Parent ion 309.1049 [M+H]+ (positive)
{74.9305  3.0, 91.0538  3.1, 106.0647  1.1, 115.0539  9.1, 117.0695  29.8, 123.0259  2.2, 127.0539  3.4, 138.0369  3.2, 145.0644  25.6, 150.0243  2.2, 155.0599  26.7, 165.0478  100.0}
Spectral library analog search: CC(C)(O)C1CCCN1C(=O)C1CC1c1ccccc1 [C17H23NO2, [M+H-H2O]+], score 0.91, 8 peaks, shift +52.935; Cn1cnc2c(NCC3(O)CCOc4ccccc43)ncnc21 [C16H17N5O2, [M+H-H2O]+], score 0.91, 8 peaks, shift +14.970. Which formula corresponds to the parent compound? C18H16N2OS. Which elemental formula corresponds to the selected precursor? C18H17N2OS+. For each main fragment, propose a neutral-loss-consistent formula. 165.0478 C8H9N2S+, 145.0644 C10H9O+, 117.0695 C9H9+. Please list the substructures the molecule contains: amide; benzene ring; thiazole. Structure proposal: Cc1ccc2nc(NC(=O)C3CC3c3ccccc3)sc2c1. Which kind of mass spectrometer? Orbitrap ID-X. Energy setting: NCE 60.
